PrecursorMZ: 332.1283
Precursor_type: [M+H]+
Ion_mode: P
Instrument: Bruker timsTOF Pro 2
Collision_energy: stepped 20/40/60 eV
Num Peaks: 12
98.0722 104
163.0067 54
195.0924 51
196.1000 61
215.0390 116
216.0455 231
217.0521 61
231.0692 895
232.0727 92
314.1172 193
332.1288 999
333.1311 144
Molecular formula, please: C16H18ClN5O
Please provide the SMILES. Cn1cnnc1CC1(O)CCCN(c2cc(Cl)ccc2C#N)C1
